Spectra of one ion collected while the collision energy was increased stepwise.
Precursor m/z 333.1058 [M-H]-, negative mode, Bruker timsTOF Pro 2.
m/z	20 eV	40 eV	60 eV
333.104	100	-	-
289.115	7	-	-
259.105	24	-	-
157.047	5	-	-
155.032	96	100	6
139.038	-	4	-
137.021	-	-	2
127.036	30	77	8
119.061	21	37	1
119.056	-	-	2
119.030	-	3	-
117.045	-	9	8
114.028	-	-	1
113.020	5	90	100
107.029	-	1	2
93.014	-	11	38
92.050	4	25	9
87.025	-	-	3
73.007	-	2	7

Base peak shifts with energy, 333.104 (C17H15F2N2O3-) first, then 113.020 (C6H3F2-) at the top of the ramp.
What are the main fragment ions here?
259.105 C15H13F2N2-, 155.032 C8H5F2O-, 127.036 C7H5F2-, 119.061 C7H7N2-, 113.020 C6H3F2-, 93.014 C6H2F-, 92.050 C6H6N-
Based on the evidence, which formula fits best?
C17H16F2N2O3
Inferred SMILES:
C1C(c2ccc(F)c(F)c2)OCCN1Cc1ncccc1C(=O)O
